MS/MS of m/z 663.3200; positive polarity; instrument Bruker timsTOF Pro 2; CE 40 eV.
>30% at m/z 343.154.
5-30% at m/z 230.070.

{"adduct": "[2M+Na]+", "formula": "C16H21FN4O2", "precursor_ion": "C32H42F2N8NaO4+", "fragments": "343.154 C16H21FN4NaO2+, 230.070 C10H10FN3NaO+", "groups": "urea, benzene ring, aryl fluoride", "smiles": "c1(C(C)NC(=O)NC(C)C(C)C)nc(-c2ccc(F)cc2)no1"}
